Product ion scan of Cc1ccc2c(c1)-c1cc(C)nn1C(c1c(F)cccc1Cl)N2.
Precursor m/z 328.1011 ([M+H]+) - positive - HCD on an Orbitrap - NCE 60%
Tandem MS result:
[105.069, 20] | [129.069, 28] | [130.065, 26] | [143.005, 28] | [144.080, 15] | [157.076, 17] | [171.091, 45] | [172.099, 39] | [183.079, 18] | [184.087, 100] | [198.102, 68] | [235.079, 14] | [245.040, 27] | [251.098, 25] | [260.065, 19] | [267.069, 14] | [275.098, 13] | [291.069, 14] | [308.095, 14] | [328.101, 14]
